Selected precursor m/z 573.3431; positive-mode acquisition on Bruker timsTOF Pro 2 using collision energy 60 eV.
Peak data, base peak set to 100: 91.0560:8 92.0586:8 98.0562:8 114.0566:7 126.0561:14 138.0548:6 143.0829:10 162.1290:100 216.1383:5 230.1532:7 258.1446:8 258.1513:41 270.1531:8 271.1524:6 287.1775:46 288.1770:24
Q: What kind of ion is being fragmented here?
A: [2M+H]+
Q: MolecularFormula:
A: C17H22N2O2
Q: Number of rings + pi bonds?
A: 8
Q: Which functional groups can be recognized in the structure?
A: amide, lactam, benzene ring, pyrrolidine
Q: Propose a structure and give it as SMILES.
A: O=C1CCC(C(=O)N2CCCC2Cc2ccccc2)CN1
Q: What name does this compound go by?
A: 5-(2-benzylpyrrolidine-1-carbonyl)piperidin-2-one
